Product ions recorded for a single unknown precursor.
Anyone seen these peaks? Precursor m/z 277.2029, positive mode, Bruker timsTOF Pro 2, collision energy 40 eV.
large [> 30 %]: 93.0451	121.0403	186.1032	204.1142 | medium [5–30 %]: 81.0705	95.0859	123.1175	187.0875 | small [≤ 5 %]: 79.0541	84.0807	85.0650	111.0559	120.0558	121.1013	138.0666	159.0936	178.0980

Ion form [M+H]+; neutral M computed as 277.2029 - 1.0073 = 276.1956.
For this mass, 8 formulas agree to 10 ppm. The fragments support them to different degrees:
C12H25FN4O2 -1.9 ppm, 21%
C15H24N4O +2.2 ppm, 82%
C13H29N2O2P -3.8 ppm, 19%
C8H21FN10 +7.8 ppm, 24%
C12H28N4OS -10.0 ppm, 19%
C8H21FN10 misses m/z 204.1142; C15H24N4O gets it as C11H14N3O+.
In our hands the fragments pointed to C15H24N4O: +2.2 ppm, RDBE 6.
Fragments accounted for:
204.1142 C11H14N3O+, loss of C4H11N
187.0875 C11H11N2O+, loss of C4H14N2
186.1032 C11H12N3+, loss of C4H13NO
123.1175 C9H15+, loss of C6H10N4O
121.0403 C6H5N2O+, loss of C9H20N2
93.0451 C5H5N2+, loss of C10H20N2O
81.0705 C6H9+, loss of C9H16N4O
Candidate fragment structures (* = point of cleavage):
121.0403 *C(=O)c1cnc(C)cn1
93.0451 *c1cnc(C)cn1
What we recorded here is 5-methyl-N-(2,2,6,6-tetramethylpiperidin-4-yl)pyrazine-2-carboxamide, with formula C15H24N4O and SMILES Cc1cnc(C(=O)NC2CC(C)(C)NC(C)(C)C2)cn1.
